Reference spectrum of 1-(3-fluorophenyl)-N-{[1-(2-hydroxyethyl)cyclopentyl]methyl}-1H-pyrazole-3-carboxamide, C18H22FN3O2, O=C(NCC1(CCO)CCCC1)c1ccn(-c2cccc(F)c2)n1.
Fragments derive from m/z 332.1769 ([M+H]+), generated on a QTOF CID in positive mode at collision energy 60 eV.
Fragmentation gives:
189.047 : 1.000 C10H6FN2O+
160.044 : 0.223 C9H5FN2+
141.046 : 0.094
134.041 : 0.465
114.035 : 0.046
107.030 : 0.092
95.030 : 0.043 C6H4F+
81.071 : 0.021 C6H9+
